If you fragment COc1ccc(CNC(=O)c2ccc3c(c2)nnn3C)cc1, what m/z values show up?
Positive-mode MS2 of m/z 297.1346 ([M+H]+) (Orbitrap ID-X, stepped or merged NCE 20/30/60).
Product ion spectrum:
dominant: [121.0647 297.1345]
intermediate: [91.0539 95.0488 132.0442 133.0632 160.0505]
minor: [78.0461 104.0491 105.0570 177.0771]
